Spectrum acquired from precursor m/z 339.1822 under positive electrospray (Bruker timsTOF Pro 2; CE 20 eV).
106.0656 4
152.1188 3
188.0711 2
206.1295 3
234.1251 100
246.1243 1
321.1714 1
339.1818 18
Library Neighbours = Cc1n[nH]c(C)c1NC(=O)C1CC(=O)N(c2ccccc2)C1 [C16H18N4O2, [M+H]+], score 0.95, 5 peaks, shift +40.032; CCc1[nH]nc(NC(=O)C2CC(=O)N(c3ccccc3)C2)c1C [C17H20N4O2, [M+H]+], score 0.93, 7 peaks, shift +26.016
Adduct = [M+H]+
Candidate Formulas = C16H31FO2S2 (-0.1 ppm), C19H22N4O2 (+1.9 ppm), C18H26O6 (+5.9 ppm); 39 CHNOPSFCl formulas within 10 ppm
Formula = C19H22N4O2
Precursor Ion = C19H23N4O2+
Smiles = O=C(Nc1cc(C2CCCC2)[nH]n1)C1CC(=O)N(c2ccccc2)C1
